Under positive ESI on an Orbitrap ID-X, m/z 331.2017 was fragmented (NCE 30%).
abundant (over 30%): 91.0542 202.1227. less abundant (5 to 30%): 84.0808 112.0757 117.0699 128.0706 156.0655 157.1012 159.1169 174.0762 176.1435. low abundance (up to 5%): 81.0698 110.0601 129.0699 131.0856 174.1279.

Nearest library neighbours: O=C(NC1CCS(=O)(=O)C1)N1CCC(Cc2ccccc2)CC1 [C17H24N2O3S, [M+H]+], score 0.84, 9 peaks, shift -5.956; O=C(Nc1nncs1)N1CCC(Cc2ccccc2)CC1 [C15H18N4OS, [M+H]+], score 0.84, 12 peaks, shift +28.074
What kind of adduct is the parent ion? [M+H]+
Formulas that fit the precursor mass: C19H26N2O3 (+0.2 ppm), C11H28ClFN6O2 (-0.6 ppm), C12H26N8OS (-1.8 ppm); 15 CHNOPSFCl formulas within 5 ppm
Based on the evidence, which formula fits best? C19H26N2O3
Deduced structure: O=C(O)C1CCN(C(=O)N2CCC(Cc3ccccc3)CC2)CC1
